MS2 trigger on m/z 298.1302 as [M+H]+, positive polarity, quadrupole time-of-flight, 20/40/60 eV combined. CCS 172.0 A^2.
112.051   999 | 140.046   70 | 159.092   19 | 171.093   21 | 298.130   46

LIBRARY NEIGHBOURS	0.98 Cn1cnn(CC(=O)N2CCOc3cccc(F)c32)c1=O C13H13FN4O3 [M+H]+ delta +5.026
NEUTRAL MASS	297.1226
FORMULA	C15H15N5O2
GROUPS	amide; nitrile; benzene ring
NAME	N-(4-cyanophenyl)-N-cyclopropyl-2-(4-methyl-5-oxo-4,5-dihydro-1H-1,2,4-triazol-1-yl)acetamide
SMILES	Cn1cnn(CC(=O)N(c2ccc(C#N)cc2)C2CC2)c1=O
